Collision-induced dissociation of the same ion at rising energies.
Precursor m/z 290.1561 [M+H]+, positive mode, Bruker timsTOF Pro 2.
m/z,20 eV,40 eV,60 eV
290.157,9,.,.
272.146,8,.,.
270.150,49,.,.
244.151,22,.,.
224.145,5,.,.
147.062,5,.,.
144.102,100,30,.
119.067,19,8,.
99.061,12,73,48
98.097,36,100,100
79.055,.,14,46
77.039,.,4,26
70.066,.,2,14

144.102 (C7H14NO2+) dominates at low energy and 98.097 (C6H12N+) at high energy.
Q: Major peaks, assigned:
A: 270.150 C14H21FNO3+; 244.151 C13H20F2NO+; 144.102 C7H14NO2+; 119.067 C6H9F2+; 99.061 C6H8F+; 98.097 C6H12N+; 79.055 C6H7+; 77.039 C6H5+
Q: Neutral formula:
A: C14H21F2NO3
Q: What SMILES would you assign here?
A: CC1CCCN(C(=O)C2CCC(F)(F)CC2)C1C(=O)O
